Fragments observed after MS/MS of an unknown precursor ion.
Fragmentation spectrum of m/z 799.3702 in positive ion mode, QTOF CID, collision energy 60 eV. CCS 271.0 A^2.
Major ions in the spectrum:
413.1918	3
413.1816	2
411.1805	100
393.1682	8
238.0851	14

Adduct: [2M+Na]+
Precursor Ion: C46H48N8NaO4+
Formula: C23H24N4O2
Rdbe: 14
Smiles: O=C(NCc1ccccc1-n1cccn1)C(c1ccccc1)N1CCCCC1=O
